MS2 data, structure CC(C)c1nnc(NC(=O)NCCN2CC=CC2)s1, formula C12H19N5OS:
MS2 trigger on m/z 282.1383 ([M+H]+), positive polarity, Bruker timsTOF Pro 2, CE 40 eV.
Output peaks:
69.0709 <23>
70.0296 <30> <C3H4NO+>
75.0020 <27>
81.0581 <25> <C5H7N+>
94.0656 <38> <C6H8N+>
96.0813 <219> <C6H10N+>
127.0330 <46> <C5H7N2S+>
139.0871 <999> <C7H11N2O+>
144.0596 <174> <C5H10N3S+>
170.0388 <169> <C6H8N3OS+>
213.0815 <21> <C8H13N4OS+>
Collision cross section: 167.6
